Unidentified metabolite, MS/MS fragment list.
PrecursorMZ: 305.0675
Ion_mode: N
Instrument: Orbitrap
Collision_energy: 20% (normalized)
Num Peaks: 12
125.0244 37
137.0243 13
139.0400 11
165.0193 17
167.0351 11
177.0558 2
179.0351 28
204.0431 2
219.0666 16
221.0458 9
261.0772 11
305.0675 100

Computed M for [M-H]-: 305.0675 + 1.0073 = 306.0748
The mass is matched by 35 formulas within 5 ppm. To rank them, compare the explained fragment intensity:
C15H14O7 +2.7 ppm, 100%
C13H16F2O4S +3.4 ppm, 100%
C11H18F4OS2 +4.1 ppm, 87%
C11H13F3N4OS -4.7 ppm, 87%
C12H15FO8 -1.0 ppm, 76%
Rather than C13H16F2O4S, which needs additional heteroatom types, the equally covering C15H14O7 is selected (+2.7 ppm, RDBE 9).
The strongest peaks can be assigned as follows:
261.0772 C14H13O5-, loss of CO2
219.0666 C12H11O4-, loss of C3H2O3
179.0351 C9H7O4-, loss of C6H6O3
167.0351 C8H7O4-, loss of C7H6O3
165.0193 C8H5O4-, loss of C7H8O3
137.0243 C7H5O3-, loss of C8H8O4
125.0244 C6H5O3-, loss of C9H8O4
Cleaved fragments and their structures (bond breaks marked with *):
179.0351 *C1Oc2cc(O)cc(O)c2CC1O
125.0244 *c1cc(O)c(O)c(O)c1
Biosynthesis-based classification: Shikimates and Phenylpropanoids; Flavonoids; Flavan-3-ols
List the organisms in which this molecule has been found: Camellia sinensis, Vitis vinifera, Acacia mearnsii, Vicia faba and 149 more
Solution: (+)-Gallocatechin (C15H14O7), SMILES Oc1cc(O)c2c(c1)OC(c1cc(O)c(O)c(O)c1)C(O)C2.
